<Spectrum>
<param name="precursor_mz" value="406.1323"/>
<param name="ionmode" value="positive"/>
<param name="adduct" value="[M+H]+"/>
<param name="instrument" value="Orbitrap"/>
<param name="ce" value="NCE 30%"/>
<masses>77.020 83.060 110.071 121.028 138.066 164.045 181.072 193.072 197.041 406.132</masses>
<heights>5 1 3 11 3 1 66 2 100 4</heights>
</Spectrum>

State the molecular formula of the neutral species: C18H17F2N5O4. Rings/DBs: 12. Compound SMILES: Cn1ccnc1C1(CNC(=O)c2ccc(OC3CC3(F)F)cc2)NC(=O)NC1=O.
